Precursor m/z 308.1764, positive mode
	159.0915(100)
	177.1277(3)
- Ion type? [M+H]+
- Possible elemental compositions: C16H22FN3O2 (-1.6 ppm), C19H21N3O (+2.2 ppm), C17H26NO2P (-3.2 ppm), C11H25N5O3S (+4.3 ppm); 9 CHNOPSFCl formulas within 5 ppm
- Formula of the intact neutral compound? C19H21N3O
- Groups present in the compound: amide, benzene ring, pyrazole
- Tentative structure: CCn1nc(CNC(=O)c2cc(C)cc(C)c2)c2ccccc21
- Which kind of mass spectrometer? Orbitrap ID-X
- Energy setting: NCE 20%
